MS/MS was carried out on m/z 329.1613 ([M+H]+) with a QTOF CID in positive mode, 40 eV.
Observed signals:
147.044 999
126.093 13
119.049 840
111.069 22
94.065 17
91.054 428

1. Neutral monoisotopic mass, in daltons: 328.1535
2. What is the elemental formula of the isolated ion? C17H21N4O3+
3. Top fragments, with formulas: 147.044 C9H7O2+, 119.049 C8H7O+, 91.054 C7H7+
4. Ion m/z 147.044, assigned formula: C9H7O2+
5. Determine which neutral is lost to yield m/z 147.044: C8H14N4O
6. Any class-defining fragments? 91.054 = benzyl/tropylium
7. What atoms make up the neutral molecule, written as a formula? C17H20N4O3
8. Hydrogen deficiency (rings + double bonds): 10
9. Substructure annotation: amide; methoxy; benzene ring; pyrrolidine
10. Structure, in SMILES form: COC1CN(C(=O)c2ccc3c(c2)COC3)CC1c1cn(C)nn1
